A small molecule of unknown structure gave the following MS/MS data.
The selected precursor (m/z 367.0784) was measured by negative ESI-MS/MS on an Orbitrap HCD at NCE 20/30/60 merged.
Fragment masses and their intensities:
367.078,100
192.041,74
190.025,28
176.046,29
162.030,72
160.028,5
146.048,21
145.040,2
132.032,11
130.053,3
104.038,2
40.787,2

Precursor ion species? [M-H]-. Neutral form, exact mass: 368.0869. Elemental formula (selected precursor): C16H11N6O5-. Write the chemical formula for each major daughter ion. 192.041 C8H6N3O3-, 190.025 C8H4N3O3-, 176.046 C8H6N3O2-, 162.030 C7H4N3O2-. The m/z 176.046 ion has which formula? C8H6N3O2-. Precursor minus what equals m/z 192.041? C8H5N3O2. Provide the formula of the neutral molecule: C16H12N6O5. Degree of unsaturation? 14. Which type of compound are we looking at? Organoheterocyclic compounds / Benzimidazoles. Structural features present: nitro, benzene ring, imidazole. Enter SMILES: O=[N+]([O-])c1ccc2nc(COCc3nc4ccc([N+](=O)[O-])cc4[nH]3)[nH]c2c1.
